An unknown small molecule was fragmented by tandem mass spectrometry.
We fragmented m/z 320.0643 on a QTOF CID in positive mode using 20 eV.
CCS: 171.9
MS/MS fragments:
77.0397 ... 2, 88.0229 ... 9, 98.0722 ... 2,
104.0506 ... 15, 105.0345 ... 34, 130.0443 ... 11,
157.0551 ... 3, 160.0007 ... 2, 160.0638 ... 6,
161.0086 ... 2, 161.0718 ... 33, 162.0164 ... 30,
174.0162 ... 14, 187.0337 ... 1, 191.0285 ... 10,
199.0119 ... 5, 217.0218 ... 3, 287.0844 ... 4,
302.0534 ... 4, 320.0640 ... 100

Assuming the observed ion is [M+H]+, M is 320.0643 - 1.0073 = 319.0570 Da.
Elemental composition C13H13N5OS2 (+2.7 ppm, RDBE 10), picked from 76 formulas within 10 ppm.
Diagnostic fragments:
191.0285 C9H7N2OS+, loss of C4H7N3S
174.0162 C5H8N3S2+, loss of C8H6N2O
162.0164 C4H8N3S2+, loss of C9H6N2O
161.0718 C9H9N2O+, loss of C4H5N3S2
130.0443 C4H8N3S+, loss of C9H6N2OS
Substructure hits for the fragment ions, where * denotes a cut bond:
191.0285 *SCc1noc(-c2ccccc2)n1
174.0162 *CSc1nnc(NCC)s1
162.0164 *Sc1nnc(NCC)s1
161.0718 *Cc1noc(-c2ccccc2)n1
It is N-ethyl-5-{[(5-phenyl-1,2,4-oxadiazol-3-yl)methyl]sulfanyl}-1,3,4-thiadiazol-2-amine, C13H13N5OS2; SMILES string S(Cc1noc(-c2ccccc2)n1)c1nnc(NCC)s1.
